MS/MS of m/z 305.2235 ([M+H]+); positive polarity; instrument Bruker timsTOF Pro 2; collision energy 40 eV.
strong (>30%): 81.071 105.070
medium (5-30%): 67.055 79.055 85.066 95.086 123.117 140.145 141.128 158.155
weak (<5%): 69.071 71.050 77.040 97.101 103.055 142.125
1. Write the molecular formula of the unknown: C18H28N2O2
2. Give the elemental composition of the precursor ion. C18H29N2O2+
3. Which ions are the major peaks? 158.155 C9H20NO+; 123.117 C9H15+; 105.070 C8H9+; 81.071 C6H9+; 79.055 C6H7+
4. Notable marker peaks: 77.040 = phenyl
5. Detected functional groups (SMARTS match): urea; benzene ring
6. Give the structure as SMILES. Cc1ccccc1CNC(=O)NCC1CCCOC1C(C)C
